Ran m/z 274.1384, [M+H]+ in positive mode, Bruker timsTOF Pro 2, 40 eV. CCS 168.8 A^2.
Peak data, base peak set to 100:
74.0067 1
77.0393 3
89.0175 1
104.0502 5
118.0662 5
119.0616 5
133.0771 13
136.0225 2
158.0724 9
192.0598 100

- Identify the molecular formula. C15H19N3S
- Predicted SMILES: Cn1c(SCC2(C)CCC2)nnc1-c1ccccc1
